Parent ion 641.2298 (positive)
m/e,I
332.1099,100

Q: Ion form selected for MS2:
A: [2M+Na]+
Q: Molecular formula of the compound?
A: C16H20FNO2S
Q: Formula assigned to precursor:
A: C32H40F2N2NaO4S2+
Q: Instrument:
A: Bruker timsTOF Pro 2
Q: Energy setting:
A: 20 eV
Q: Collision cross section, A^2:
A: 241.3
